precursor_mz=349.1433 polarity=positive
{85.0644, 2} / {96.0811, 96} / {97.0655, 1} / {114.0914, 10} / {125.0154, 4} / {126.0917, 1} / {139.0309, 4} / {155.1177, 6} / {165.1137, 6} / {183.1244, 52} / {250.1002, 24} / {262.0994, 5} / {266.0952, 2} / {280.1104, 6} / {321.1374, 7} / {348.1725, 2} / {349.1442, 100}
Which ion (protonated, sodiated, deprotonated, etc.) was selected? [M+H]+
Formulas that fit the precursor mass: C17H21ClN4O2 (+2.1 ppm), C12H26F2N2O3S2 (+2.1 ppm), C17H23F3O2S (-3.1 ppm), C16H26Cl2N2O2 (-3.2 ppm), C11H20N6O7 (-9.5 ppm); 83 CHNOPSFCl formulas within 10 ppm
Molecular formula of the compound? C17H21ClN4O2
Motif-indicating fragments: 125.0154 = chlorobenzyl
Total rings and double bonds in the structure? 9
Give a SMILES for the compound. O=C(CCc1ccc(Cl)cc1)N1CCCC(O)(Cn2ccnn2)C1
Instrument: Bruker timsTOF Pro 2
Collision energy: 20 eV
Collision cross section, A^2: 172.6
